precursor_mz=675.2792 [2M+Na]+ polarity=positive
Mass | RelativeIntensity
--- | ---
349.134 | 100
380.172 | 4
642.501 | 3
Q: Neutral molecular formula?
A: C16H20F2N2O3
Q: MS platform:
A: Bruker timsTOF Pro 2
Q: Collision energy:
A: 20 eV
Q: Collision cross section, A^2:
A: 239.9
